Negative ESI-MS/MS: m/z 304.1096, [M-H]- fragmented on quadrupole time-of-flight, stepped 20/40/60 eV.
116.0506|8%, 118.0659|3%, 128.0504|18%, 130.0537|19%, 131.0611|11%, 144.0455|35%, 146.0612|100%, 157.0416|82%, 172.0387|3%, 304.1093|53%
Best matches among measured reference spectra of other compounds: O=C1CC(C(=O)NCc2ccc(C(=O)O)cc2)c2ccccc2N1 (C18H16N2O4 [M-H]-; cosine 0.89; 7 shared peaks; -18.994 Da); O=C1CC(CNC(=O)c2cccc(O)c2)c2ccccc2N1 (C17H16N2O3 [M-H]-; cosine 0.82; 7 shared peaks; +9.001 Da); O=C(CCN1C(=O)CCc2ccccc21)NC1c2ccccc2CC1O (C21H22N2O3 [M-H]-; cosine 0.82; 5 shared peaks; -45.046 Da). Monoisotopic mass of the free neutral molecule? 305.1164. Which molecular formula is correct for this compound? C18H15N3O2. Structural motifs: amide; lactam; benzene ring; indole. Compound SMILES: O=C1CC(C(=O)Nc2ccc3[nH]ccc3c2)c2ccccc2N1.
